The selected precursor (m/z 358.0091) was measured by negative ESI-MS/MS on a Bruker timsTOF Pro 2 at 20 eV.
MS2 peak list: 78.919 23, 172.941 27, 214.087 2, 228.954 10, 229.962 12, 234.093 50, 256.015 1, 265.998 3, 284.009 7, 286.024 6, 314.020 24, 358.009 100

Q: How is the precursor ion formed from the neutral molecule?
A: [M-H]-
Q: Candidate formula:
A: C14H15BrFNO4
Q: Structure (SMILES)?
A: O=C(O)CN(C(=O)c1ccc(Br)c(F)c1)C1CCOCC1
